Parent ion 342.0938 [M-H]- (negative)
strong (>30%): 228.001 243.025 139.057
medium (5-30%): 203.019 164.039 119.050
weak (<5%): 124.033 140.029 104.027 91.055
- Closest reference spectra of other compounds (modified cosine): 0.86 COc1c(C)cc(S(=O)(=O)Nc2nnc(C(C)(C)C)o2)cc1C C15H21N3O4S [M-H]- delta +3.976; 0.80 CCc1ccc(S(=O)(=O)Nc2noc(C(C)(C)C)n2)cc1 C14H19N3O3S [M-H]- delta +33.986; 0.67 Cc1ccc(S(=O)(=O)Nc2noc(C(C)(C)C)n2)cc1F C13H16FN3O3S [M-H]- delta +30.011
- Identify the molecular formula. C14H18FN3O4S
- Product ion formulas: 203.019 C8H8FO3S-; 139.057 C8H8FO-; 119.050 C8H7O-
- SMILES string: n1nc(NS(=O)(=O)c2ccc(OC)c(F)c2C)oc1C(C)(C)C
- Instrument: Bruker timsTOF Pro 2
- Energy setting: 40 eV
- Collision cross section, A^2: 178.0
